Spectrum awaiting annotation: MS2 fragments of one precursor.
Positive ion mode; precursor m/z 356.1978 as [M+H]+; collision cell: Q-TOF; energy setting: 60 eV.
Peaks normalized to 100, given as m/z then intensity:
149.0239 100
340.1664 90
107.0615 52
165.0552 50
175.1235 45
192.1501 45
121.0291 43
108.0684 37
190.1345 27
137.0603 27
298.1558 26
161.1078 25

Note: [M+H]+ assumed; M = 356.1978 - 1.0073 = 355.1905 Da.
42 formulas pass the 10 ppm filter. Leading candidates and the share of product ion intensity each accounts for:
C13H25N9OS +0.7 ppm, 100%
C20H25N3O3 +2.6 ppm, 100%
C15H26ClN7O +5.0 ppm, 100%
C14H26N7O2P +5.5 ppm, 100%
C13H22FN9O2 +7.0 ppm, 100%
Parsimony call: C20H25N3O3 (+2.6 ppm, RDBE 10) beats C13H25N9OS, which covers the fragments equally but needs more heteroatom kinds.
Fragment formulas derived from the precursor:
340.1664 C19H22N3O3+, loss of CH4
192.1501 C11H18N3+, loss of C9H8O3
190.1345 C11H16N3+, loss of C9H10O3
175.1235 C11H15N2+, loss of C9H11NO3
165.0552 C9H9O3+, loss of C11H17N3
149.0239 C8H5O3+, loss of C12H21N3
121.0291 C7H5O2+, loss of C13H21N3O
108.0684 C6H8N2+, loss of C14H18NO3
107.0615 C6H7N2+, loss of C14H19NO3
Taken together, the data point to COc1ccc(C(=O)NCC2CCN(c3ccncc3)CC2)cc1OC (C20H25N3O3).
